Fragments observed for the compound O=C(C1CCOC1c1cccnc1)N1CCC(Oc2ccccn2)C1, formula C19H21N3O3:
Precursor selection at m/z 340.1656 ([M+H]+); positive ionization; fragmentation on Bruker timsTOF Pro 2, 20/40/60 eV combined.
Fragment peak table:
moderate (5-30%)	78.035 [C5H4N+],96.045 [C5H6NO+],108.045 [C6H6NO+],148.077 [C9H10NO+],176.072 [C10H10NO2+],191.083 [C10H11N2O2+],245.129 [C14H17N2O2+]
intense (>30%)	340.166 [C19H22N3O3+]
